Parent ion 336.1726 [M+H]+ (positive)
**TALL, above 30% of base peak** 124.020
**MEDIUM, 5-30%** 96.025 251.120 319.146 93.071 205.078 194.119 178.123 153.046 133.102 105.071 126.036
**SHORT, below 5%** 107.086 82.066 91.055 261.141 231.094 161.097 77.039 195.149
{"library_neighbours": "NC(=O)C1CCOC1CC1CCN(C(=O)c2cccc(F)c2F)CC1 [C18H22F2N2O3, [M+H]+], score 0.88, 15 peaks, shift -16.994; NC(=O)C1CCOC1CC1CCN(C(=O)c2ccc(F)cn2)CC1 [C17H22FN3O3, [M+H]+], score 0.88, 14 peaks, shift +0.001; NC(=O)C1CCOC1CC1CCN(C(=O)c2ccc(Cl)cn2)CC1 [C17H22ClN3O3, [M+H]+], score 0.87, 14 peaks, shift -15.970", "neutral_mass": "335.1645", "formula": "C17H22FN3O3", "fragments": "319.146 C17H20FN2O3+; 251.120 C13H16FN2O2+; 205.078 C11H10FN2O+; 124.020 C6H3FNO+; 96.025 C5H3FN+", "groups": "amide; pyridine; piperidine; aryl fluoride", "smiles": "C1CC(CC2OCCC2C(N)=O)CCN1C(=O)c1cncc(F)c1", "name": "(2R,3R)-2-{[1-(5-fluoropyridine-3-carbonyl)piperidin-4-yl]methyl}oxolane-3-carboxamide", "instrument": "Bruker timsTOF Pro 2", "collision_energy": "40 eV", "ccs": "173.3"}
